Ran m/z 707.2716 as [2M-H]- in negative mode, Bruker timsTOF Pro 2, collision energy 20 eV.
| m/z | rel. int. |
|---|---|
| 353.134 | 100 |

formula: C17H20F2N2O4
